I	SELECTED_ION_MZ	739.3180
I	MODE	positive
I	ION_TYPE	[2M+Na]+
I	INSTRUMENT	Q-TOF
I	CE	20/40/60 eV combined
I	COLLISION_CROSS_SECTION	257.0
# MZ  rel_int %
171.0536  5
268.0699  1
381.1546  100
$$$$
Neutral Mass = 358.1641
Precursor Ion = C36H44N8NaO8+
Fragments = 171.0536 C8H8N2NaO+
Formula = C18H22N4O4
Rdbe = 10
Groups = methoxy, urea, benzene ring, morpholine
Smiles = COc1ccccc1-c1noc(C(C)NC(=O)N2CC3CCC(C2)O3)n1
